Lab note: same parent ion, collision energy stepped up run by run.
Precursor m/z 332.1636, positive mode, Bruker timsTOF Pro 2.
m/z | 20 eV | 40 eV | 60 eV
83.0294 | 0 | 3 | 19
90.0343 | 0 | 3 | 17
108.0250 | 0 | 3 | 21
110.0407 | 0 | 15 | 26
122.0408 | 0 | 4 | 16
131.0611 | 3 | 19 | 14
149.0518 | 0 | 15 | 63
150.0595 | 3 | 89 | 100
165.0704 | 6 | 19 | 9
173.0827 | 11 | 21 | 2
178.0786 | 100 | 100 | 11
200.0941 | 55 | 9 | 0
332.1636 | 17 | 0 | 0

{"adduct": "[M+H]+", "fragments": "178.0786 C9H9FN3+, 173.0827 C9H9N4+, 122.0408 C7H5FN+, 110.0407 C6H5FN+, 108.0250 C6H3FN+, 90.0343 C6H4N+", "formula": "C15H18FN7O", "smiles": "Cc1nnnn1-c1cc(NCc2noc(CC(C)C)n2)ccc1F"}
